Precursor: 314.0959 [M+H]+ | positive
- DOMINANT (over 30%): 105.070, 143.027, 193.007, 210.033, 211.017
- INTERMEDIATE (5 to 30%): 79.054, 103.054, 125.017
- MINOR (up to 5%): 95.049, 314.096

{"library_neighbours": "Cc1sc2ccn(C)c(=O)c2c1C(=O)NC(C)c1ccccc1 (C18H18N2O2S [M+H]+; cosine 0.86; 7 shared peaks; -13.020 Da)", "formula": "C16H15N3O2S", "precursor_ion": "C16H16N3O2S+", "smiles": "Cc1csc2ncc(C(=O)NC(C)c3ccccc3)c(=O)n12", "instrument": "Orbitrap ID-X", "collision_energy": "NCE 15/20/60 merged"}
